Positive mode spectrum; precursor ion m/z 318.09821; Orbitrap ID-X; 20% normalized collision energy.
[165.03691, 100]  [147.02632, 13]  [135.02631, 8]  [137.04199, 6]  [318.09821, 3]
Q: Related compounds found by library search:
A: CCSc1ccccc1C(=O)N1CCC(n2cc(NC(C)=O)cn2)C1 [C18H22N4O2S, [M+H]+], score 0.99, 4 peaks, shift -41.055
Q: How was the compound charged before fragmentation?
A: [M+H]+
Q: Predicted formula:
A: C17H19NOS2
Q: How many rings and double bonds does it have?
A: 9
Q: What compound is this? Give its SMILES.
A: CCSc1ccccc1C(=O)NCC1(c2ccsc2)CC1
Q: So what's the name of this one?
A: 2-(ethylsulfanyl)-N-{[1-(thiophen-3-yl)cyclopropyl]methyl}benzamide
